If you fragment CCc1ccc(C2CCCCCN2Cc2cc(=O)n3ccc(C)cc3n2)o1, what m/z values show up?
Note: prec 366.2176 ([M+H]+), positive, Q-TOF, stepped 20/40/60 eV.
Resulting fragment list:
173.071 = 100 [C10H9N2O+] | 366.218 = 97 [C22H28N3O2+] | 145.076 = 46 [C9H9N2+] | 177.128 = 18 [C12H17O+] | 92.050 = 11 [C6H6N+] | 119.061 = 10 [C7H7N2+] | 190.098 = 10 [C10H12N3O+] | 256.145 = 7 [C15H18N3O+] | 147.090 = 5 | 270.161 = 4 [C16H20N3O+] | 91.054 = 3 [C7H7+] | 171.079 = 3 [C12H11O+] | 202.098 = 3 [C11H12N3O+] | 258.150 = 3
CCS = 190.3
